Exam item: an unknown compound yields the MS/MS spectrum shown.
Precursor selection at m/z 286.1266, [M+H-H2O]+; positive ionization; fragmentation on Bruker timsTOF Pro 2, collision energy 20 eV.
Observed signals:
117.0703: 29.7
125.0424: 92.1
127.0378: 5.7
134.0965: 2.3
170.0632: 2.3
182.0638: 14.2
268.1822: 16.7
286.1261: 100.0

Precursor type [M+H-H2O]+; M(neutral) = 286.1266 + 17.0033 = 303.1299 Da.
For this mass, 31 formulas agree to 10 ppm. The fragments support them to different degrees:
C14H22FNO3S -1.8 ppm, 86%
C17H21NO2S +1.9 ppm, 86%
C7H19F2N7O2S +3.3 ppm, 86%
C14H25NO2S2 -9.2 ppm, 86%
Equally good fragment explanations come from C17H21NO2S and C14H25NO2S2. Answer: C17H21NO2S, with +1.9 ppm error and RDBE 8.
Subformula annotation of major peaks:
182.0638 C9H12NOS+, loss of C8H8
125.0424 C7H9S+, loss of C10H11NO
117.0703 C9H9+, loss of C8H11NOS
Taken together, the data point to N-(2-hydroxy-3-phenylpropyl)-2-methyl-2-(thiophen-2-yl)propanamide (C17H21NO2S; CC(C)(C(=O)NCC(O)Cc1ccccc1)c1cccs1).
